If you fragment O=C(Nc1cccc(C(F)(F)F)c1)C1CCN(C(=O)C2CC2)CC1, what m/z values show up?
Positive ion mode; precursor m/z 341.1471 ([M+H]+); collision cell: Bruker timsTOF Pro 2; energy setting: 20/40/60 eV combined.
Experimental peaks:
HIGH (above 30% of base peak): 341.148 [C17H20F3N2O2+] / 273.121 [C13H16F3N2O+] / 180.103 [C10H14NO2+] / 112.076 [C6H10NO+] / 84.081 [C5H10N+] | MID (5-30%): 152.108 [C9H14NO+] / 94.065 [C6H8N+] / 69.034 [C4H5O+] | LOW (below 5%): 212.068 [C11H9F3N+]
